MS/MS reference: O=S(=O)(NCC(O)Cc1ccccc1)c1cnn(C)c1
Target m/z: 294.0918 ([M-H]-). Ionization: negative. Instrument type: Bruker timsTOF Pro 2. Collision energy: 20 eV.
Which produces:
202.029 100
145.008 79
276.081 72
294.092 21
81.045 8
160.017 6
91.055 5
